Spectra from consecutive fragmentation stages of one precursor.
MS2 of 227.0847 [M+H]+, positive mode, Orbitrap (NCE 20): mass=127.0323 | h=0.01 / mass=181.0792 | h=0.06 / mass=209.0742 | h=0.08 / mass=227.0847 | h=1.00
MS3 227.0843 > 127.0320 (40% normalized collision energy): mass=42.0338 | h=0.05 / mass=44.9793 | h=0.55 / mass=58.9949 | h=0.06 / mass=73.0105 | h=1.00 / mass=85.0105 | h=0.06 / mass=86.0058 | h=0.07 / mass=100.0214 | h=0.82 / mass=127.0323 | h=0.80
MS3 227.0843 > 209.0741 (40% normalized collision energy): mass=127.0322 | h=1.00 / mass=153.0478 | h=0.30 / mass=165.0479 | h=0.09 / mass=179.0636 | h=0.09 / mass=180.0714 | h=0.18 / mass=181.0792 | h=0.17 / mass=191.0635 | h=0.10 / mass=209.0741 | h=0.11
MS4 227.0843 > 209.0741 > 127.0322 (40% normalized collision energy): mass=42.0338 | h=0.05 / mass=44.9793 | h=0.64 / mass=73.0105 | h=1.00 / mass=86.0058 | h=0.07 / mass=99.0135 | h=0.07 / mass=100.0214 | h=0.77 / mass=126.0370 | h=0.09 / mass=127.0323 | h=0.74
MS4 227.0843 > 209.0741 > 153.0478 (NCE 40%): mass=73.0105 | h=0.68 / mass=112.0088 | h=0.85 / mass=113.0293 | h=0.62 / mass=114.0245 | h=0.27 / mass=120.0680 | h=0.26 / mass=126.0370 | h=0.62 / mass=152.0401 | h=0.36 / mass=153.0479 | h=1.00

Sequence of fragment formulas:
C10H15N2O2S+ -(C5H8O2)-> C5H7N2S+
C10H15N2O2S+ -(H2O)-> C10H13N2OS+ -(C5H6O)-> C5H7N2S+
C10H15N2O2S+ -(H2O)-> C10H13N2OS+ -(C3H4O)-> C7H9N2S+
Which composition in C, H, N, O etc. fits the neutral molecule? C10H14N2O2S. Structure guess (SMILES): Cc1csc(N2CCC(C(=O)O)CC2)n1.
